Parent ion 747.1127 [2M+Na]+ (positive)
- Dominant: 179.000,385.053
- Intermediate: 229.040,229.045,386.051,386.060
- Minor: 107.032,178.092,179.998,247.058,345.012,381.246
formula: C14H14N6O2S2
precursor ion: C28H28N12NaO4S4+
smiles: O=C(CSCc1nc2sc3c(c2c(=O)[nH]1)CCC3)Nc1nnc[nH]1
instrument: Bruker timsTOF Pro 2
collision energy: 60 eV
ccs: 248.4
